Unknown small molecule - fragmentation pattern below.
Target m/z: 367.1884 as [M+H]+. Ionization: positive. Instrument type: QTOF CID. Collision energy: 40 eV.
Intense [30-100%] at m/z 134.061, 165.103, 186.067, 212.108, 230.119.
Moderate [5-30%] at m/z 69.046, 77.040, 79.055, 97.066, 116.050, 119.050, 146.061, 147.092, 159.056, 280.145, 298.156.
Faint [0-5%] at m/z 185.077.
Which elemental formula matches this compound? C19H22N6O2. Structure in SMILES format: n1cnn(Cc2ccccc2C(=O)NC2CC(Cn3cccn3)CC2O)c1.
